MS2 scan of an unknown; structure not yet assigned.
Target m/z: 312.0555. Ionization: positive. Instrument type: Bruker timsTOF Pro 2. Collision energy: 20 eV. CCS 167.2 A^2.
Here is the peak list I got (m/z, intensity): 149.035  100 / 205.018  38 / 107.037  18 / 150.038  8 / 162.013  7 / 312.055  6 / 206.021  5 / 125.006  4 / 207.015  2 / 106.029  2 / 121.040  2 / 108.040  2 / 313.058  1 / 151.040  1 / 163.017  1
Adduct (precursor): [M+H]+
What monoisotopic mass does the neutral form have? 311.0477
Molecular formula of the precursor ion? C14H10N5O2S+
Major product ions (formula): 162.013 C7H4N3S+; 149.035 C7H5N2O2+
What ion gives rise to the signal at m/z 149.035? C7H5N2O2+
Which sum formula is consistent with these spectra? C14H9N5O2S
Index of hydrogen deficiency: 13
Groups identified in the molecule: pyridine, furan
SMILES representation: Cc1occc1-c1nnc(Sc2ccc3nccnc3n2)o1
